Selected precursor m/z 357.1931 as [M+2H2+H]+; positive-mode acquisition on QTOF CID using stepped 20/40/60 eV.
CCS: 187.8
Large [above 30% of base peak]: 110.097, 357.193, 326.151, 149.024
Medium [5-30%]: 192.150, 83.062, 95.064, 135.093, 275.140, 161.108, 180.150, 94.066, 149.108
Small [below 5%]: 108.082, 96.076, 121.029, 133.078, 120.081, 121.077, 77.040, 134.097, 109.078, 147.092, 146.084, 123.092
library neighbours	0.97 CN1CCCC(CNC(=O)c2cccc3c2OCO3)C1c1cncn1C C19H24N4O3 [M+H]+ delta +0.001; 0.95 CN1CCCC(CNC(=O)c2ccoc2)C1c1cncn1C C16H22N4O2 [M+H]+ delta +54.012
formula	C18H25ClN2O3
rdbe	7
smiles	COC(CNC(=O)N1CCOCC2(CCC2)C1)c1cccc(Cl)c1
